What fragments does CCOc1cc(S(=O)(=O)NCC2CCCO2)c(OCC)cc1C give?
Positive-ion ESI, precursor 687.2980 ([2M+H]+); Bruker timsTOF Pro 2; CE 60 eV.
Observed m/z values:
199.0422 0.164 C9H11O3S+ | 195.1011 0.120 | 180.1157 1.000 C11H16O2+ | 179.1068 0.165 C11H15O2+ | 167.0726 0.137 | 151.0752 0.652 C9H11O2+ | 123.0807 0.121 C8H11O+ | 84.0796 0.165 C5H10N+
